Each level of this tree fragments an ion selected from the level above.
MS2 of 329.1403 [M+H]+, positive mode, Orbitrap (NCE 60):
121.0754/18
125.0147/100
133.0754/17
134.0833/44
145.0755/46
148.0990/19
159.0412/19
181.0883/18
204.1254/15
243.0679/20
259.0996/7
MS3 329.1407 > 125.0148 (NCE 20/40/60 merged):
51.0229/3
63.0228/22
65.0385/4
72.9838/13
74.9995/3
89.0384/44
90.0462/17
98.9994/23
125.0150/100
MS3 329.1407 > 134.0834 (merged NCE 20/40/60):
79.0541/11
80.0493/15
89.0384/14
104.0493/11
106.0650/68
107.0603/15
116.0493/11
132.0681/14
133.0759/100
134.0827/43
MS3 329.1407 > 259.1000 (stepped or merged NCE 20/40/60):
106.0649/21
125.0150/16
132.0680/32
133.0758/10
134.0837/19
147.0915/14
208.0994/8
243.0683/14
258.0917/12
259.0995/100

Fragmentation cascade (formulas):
C19H22ClN2O+ -(C11H12ClO)-> C8H10N2+
C19H22ClN2O+ -(C4H6O)-> C15H16ClN2+
Suggest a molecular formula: C19H21ClN2O
Compound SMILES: CC1CCN(c2cc(N)cc(C(=O)c3ccc(Cl)cc3)c2)CC1
